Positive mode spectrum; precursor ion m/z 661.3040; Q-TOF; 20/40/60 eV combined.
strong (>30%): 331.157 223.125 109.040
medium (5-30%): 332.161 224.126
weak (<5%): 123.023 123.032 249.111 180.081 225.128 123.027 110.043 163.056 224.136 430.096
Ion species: [2M+H]+
Neutral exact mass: 330.1492
Give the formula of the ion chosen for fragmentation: C34H39F2N8O4+
Identify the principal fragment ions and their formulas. 109.040 C5H5N2O+
Suggest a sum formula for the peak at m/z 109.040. C5H5N2O+
Predicted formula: C17H19FN4O2
Q: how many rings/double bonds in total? 10
Key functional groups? amide, benzene ring, pyrazole, aryl fluoride
Candidate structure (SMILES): Cc1[nH]ncc1C(=O)N1CCCN(C(=O)c2ccc(F)cc2)CC1
